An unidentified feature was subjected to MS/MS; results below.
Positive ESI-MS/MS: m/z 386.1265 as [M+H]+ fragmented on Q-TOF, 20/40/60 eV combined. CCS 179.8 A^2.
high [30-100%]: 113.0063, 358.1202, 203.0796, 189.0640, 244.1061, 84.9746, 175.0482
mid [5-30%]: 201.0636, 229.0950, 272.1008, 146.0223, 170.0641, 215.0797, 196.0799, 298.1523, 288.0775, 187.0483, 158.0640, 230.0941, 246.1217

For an [M+H]+ ion, the uncharged species has mass 386.1265 - 1.0073 = 385.1192 Da.
Accurate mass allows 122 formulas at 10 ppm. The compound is C16H18F3N5OS (+2.1 ppm, 9 rings plus double bonds).
Observed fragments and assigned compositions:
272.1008 C12H13F3N3O+, loss of C4H6N2S
244.1061 C11H13F3N3+, loss of C5H6N2OS
229.0950 C11H12F3N2+, loss of C5H7N3OS
215.0797 C10H10F3N2+, loss of C6H9N3OS
203.0796 C9H10F3N2+, loss of C7H9N3OS
201.0636 C9H8F3N2+, loss of C7H11N3OS
189.0640 C8H8F3N2+, loss of C8H11N3OS
175.0482 C7H6F3N2+, loss of C9H13N3OS
146.0223 C6H3F3N+, loss of C10H16N4OS
Q: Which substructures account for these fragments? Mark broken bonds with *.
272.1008 *C(=O)N1CCCN(c2ccc(C(F)(F)F)cn2)CC1
244.1061 *N1CCCN(c2ccc(C(F)(F)F)cn2)CC1
229.0950 *CCCN(CC*)c1ccc(C(F)(F)F)cn1
146.0223 *c1ccc(C(F)(F)F)cn1
Annotation: CCc1nnsc1C(=O)N1CCCN(c2ccc(C(F)(F)F)cn2)CC1, C16H18F3N5OS
